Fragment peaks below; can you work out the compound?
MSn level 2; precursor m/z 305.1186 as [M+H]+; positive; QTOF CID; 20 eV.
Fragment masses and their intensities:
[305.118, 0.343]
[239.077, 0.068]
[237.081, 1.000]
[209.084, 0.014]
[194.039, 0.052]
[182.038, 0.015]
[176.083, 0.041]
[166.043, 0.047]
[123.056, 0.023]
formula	C13H16N6OS
smiles	CCc1nn2c(=O)cc(CNCCn3cccn3)nc2s1
